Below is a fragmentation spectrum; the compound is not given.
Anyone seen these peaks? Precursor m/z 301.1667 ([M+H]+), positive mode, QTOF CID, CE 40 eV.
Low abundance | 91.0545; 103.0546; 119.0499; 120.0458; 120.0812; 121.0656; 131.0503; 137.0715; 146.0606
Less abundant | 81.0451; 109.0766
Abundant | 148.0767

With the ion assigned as [M+H]+, the free molecule has mass 301.1667 - 1.0073 = 300.1594.
Formula: C16H20N4O2, +2.7 ppm, RDBE 9 (one of 25 candidates at 10 ppm).
Fragment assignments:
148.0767 C9H10NO+, loss of C7H11N3O
131.0503 C9H7O+, loss of C7H14N4O
109.0766 C6H9N2+, loss of C10H12N2O2
81.0451 C4H5N2+, loss of C12H16N2O2
Parts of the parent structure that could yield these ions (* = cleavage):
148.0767 *C1NCCOc2ccccc21
109.0766 *Cc1ccnn1CC
Candidate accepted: CCn1nccc1CNC(=O)C1NCCOc2ccccc21, C16H20N4O2.
